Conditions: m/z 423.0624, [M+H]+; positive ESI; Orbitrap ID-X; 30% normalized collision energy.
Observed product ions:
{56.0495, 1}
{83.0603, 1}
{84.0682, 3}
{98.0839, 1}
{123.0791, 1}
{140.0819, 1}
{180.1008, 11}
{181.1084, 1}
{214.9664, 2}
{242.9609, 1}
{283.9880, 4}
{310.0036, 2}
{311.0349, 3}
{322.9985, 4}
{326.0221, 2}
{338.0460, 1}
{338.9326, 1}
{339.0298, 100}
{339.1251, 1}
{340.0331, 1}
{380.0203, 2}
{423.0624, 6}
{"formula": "C18H16Cl2N4O4", "fragments": "339.0298 C15H13Cl2N2O3+, 322.9985 C14H9Cl2N2O3+, 283.9880 C12H8Cl2NO3+", "smiles": "n1onc(C)c1CN1CCN(C(=O)c2cc(=O)c3cc(Cl)cc(Cl)c3o2)CC1"}
